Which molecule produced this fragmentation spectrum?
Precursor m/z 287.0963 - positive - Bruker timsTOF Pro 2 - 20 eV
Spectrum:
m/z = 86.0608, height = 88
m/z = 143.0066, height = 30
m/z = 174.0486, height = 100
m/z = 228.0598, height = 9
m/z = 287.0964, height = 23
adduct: [M+H]+
fragments: 174.0486 C8H10ClFN+; 143.0066 C7H5ClF+; 86.0608 C4H8NO+
formula: C13H16ClFN2O2
groups: amide; secondary amine; benzene ring; morpholine; aryl fluoride; aryl chloride
smiles: c1cc(F)cc(Cl)c1CN(C)C(=O)C1COCCN1
